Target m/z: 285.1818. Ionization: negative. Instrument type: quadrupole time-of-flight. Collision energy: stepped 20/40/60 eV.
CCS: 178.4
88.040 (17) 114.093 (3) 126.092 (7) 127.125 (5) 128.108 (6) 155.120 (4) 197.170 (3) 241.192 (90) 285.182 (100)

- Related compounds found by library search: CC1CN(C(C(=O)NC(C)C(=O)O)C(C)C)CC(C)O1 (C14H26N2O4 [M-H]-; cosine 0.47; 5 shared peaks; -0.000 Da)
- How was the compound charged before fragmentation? [M-H]-
- Determine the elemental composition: C14H26N2O4
- Rings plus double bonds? 3
- Candidate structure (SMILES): CC1CN(C(C(=O)N(C)CC(=O)O)C(C)C)CC(C)O1
